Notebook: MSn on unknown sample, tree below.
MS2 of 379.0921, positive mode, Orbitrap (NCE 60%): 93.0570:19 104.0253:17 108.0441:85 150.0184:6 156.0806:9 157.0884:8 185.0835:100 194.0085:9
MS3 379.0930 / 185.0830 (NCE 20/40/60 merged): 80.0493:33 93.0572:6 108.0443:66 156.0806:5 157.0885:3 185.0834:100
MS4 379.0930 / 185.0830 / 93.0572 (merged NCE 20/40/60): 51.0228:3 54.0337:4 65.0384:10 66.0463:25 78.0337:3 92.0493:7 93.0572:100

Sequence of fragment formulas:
C20H15N2O6+, minus C8H4NO5 gives C12H11NO+, minus C6H4O gives C6H7N+
Q: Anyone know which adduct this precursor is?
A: [M+H]+
Q: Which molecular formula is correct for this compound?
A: C20H14N2O6
Q: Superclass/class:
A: Anilides
Q: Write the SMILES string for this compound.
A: O=C(Nc1ccc(Oc2ccccc2)cc1)c1cccc([N+](=O)[O-])c1C(=O)O
